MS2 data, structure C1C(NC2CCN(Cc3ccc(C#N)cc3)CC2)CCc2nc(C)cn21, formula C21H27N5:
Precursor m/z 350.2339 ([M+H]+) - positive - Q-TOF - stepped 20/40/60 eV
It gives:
LARGE (30-100%): 116.0500 [C8H6N+], 199.1233 [C13H15N2+], 350.2346 [C21H28N5+]
MEDIUM (5-30%): 89.0389 [C7H5+], 109.0766 [C6H9N2+], 135.0922 [C8H11N2+], 171.0925 [C11H11N2+], 197.1072 [C13H13N2+]
SMALL (0-5%): 97.0763 [C5H9N2+]
